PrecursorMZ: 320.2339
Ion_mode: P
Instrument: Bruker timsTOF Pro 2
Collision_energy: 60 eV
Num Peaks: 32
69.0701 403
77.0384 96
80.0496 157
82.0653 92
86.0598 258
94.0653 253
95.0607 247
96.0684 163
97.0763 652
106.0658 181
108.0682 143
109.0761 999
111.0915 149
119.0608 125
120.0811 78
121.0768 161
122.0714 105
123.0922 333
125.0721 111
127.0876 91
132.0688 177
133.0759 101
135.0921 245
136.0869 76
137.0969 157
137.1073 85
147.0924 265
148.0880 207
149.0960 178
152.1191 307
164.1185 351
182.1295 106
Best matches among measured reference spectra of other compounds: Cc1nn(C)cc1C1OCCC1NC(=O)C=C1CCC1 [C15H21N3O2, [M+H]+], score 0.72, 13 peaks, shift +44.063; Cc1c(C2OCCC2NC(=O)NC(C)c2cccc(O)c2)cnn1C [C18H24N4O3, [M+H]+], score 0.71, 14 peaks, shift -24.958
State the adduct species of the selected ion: [M+H]+
What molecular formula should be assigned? C18H29N3O2
What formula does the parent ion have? C18H30N3O2+
Main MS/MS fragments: 109.0761 C6H9N2+, 97.0763 C5H9N2+, 69.0701 C5H9+
List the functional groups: amide; pyrazole
SMILES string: Cc1nn(C)cc1C1OCCC1NC(=O)C1CC(C(C)(C)C)C1
Compound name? 3-tert-butyl-N-[(2R,3S)-2-(1,3-dimethyl-1H-pyrazol-4-yl)oxolan-3-yl]cyclobutane-1-carboxamide
